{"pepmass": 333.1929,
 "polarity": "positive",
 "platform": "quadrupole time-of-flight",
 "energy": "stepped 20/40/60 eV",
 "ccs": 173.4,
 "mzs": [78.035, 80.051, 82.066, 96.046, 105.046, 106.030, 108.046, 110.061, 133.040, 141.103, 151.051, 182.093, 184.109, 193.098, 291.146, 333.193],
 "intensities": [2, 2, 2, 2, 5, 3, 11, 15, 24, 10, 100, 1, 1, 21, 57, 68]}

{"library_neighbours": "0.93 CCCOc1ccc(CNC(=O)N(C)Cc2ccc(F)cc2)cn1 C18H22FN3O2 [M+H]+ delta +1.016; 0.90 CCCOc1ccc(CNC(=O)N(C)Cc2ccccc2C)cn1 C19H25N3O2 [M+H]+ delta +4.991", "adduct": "[M+H]+", "candidate_formulas": "C17H24N4O3 (+2.4 ppm), C12H25ClN8O (+4.9 ppm), C15H23F3N4O (+9.7 ppm), C22H24N2O (-9.8 ppm); 25 CHNOPSFCl formulas within 10 ppm", "formula": "C17H24N4O3", "fragments": "291.146 C14H19N4O3+, 193.098 C10H13N2O2+, 151.051 C7H7N2O2+, 141.103 C7H13N2O+, 133.040 C7H5N2O+, 110.061 C6H8NO+, 108.046 C6H6NO+, 105.046 C6H5N2+", "smiles": "CCCOc1ccc(CNC(=O)N(C)Cc2c(C)noc2C)cn1"}
